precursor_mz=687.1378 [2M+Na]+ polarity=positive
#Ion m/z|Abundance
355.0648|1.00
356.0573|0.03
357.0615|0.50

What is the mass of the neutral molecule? 332.0739. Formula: C14H15ClF2N2O3. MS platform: Bruker timsTOF Pro 2. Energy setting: 20/40/60 eV combined. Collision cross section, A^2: 233.6.
